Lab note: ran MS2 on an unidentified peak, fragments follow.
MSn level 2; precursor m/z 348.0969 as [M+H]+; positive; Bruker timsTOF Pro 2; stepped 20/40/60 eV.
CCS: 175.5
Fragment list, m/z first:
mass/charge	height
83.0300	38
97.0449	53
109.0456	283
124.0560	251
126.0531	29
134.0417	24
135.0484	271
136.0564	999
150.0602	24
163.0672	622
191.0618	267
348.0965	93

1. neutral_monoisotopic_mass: 347.0893
2. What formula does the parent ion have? C14H14F4N3O3+
3. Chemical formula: C14H13F4N3O3
4. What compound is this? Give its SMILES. O=C(Cn1c(Cc2ccc(F)cc2)noc1=O)N(C)CC(F)(F)F
